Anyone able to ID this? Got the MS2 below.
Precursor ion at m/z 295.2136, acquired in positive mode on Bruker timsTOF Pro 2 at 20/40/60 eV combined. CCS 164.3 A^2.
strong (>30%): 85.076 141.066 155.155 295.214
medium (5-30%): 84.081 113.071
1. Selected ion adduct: [M+H]+
2. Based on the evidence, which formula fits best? C15H26N4O2
3. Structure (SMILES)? O=C1CNCCN1CC(=O)N1CCC(CN2CCCC2)C1
